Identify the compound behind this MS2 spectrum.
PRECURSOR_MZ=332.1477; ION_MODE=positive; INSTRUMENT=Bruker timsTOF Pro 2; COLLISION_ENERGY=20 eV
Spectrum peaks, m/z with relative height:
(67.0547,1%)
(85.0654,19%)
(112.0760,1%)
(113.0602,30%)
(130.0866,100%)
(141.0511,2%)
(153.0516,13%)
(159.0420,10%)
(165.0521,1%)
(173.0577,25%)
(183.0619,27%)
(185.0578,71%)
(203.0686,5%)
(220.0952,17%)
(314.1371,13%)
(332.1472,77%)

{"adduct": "[M+H]+", "formula": "C16H20F3NO3", "groups": "amide; alcohol; benzene ring; trifluoromethyl", "smiles": "O=C(NC(CCO)c1cccc(C(F)(F)F)c1)C1CCOCC1"}
